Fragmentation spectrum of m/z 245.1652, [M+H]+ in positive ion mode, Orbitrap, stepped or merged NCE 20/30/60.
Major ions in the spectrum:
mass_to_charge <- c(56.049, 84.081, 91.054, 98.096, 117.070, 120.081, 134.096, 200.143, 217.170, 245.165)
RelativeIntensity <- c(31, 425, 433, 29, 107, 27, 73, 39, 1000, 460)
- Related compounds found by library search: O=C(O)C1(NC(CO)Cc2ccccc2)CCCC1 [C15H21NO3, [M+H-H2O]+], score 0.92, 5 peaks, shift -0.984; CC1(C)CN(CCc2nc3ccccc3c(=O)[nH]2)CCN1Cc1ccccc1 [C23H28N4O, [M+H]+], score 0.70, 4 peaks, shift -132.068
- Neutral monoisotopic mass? 244.1576
- What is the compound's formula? C15H20N2O
- Which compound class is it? Organic acids and derivatives > Carboxylic acids and derivatives > Amino acids, peptides, and analogues
- What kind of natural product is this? Alkaloids; Lysine alkaloids
- Top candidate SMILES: O=C1NC(Cc2ccccc2)CN2CCCCC12
- Compound: Verruculotoxin
- Where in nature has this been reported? Talaromyces verruculosus
